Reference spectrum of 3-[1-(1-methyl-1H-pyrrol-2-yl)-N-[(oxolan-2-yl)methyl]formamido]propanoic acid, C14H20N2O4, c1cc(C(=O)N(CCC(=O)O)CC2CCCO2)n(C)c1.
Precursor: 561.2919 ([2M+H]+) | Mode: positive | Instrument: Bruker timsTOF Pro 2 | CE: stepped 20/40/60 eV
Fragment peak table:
281.1502 ... 100, 108.0450 ... 33, 156.1017 ... 3
